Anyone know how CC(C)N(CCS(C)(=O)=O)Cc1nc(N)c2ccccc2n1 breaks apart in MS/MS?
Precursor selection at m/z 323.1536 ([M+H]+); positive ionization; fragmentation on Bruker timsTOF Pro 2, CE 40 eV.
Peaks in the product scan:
m/z = 136.0430,146.0717,158.0716,159.0790,173.0827,175.0981,187.0983,281.1069
rel. int. = 26,100,56,41,30,65,45,45
CCS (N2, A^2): 171.1
